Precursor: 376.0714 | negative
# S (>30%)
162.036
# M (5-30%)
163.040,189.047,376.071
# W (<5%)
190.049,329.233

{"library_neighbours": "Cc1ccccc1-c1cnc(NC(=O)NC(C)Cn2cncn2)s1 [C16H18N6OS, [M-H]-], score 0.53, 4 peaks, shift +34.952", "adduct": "[M-H]-", "neutral_mass": "377.0787", "candidate_formulas": "C18H11F4N3O2 (-0.2 ppm), C11H19F3N3O4PS (+0.2 ppm), C9H18F6N3O2PS (+6.7 ppm); 139 CHNOPSFCl formulas within 10 ppm", "formula": "C18H11F4N3O2", "fragments": "189.047 C10H6FN2O-", "rdbe": "13", "groups": "amide; benzene ring; trifluoromethyl; aryl fluoride", "name": "1-(4-fluorophenyl)-4-oxo-N-[2-(trifluoromethyl)phenyl]-1,4-dihydropyridazine-3-carboxamide", "smiles": "O=C(Nc1ccccc1C(F)(F)F)c1nn(-c2ccc(F)cc2)ccc1=O", "instrument": "Bruker timsTOF Pro 2", "collision_energy": "20 eV", "ccs": "196.1"}
